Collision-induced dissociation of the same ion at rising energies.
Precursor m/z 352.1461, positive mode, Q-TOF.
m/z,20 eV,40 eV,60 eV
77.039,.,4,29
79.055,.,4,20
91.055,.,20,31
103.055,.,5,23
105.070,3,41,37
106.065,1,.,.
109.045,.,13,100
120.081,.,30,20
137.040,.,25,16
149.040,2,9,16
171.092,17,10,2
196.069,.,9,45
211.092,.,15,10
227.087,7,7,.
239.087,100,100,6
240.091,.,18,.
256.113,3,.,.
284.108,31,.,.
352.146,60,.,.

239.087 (C16H12FO+) dominates at low energy and 109.045 (C7H6F+) at high energy.
Q: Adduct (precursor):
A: [M+H]+
Q: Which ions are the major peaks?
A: 284.108 C17H15FNO2+, 239.087 C16H12FO+, 171.092 C11H11N2+, 149.040 C9H6FO+, 137.040 C8H6FO+, 109.045 C7H6F+, 105.070 C8H9+, 103.055 C8H7+
Q: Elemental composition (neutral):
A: C20H18FN3O2
Q: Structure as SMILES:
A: O=C(NCc1cccc(Cn2cccn2)c1)C1Cc2cc(F)ccc2O1
